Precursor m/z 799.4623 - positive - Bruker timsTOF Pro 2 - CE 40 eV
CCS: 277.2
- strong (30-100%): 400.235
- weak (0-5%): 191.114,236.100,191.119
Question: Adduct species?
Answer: [2M+H]+
Question: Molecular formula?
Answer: C21H29N5O3
Question: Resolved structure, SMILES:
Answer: Cc1cc(C(=O)N2CCC(n3ncc(C(=O)O)c3C)CC2)nn1C1CCCCC1
